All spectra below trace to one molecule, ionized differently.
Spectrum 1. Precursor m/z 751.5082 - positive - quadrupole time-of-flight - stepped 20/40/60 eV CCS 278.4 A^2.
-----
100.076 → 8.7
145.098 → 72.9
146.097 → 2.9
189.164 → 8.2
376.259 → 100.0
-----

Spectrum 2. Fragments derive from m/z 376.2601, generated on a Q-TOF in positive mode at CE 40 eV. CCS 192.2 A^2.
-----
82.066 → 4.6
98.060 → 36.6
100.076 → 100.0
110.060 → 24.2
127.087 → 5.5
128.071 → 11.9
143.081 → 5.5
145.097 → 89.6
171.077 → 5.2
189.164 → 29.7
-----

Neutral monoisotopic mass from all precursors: 375.2505 from 751.5082 as [2M+H]+; 375.2528 from 376.2601 as [M+H]+.
- Neutral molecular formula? C21H33N3O3
- What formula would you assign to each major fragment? from the [M+H]+ precursor, 189.164 C14H21+, 145.097 C6H13N2O2+, 110.060 C6H8NO+, 100.076 C5H10NO+, 98.060 C5H8NO+
- What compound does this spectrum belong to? N1-[2-(4-tert-butyl-2,6-dimethylphenyl)ethyl]-4-hydroxypiperidine-1,4-dicarboxamide
- Proposed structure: Cc1cc(C(C)(C)C)cc(C)c1CCNC(=O)N1CCC(O)(C(N)=O)CC1
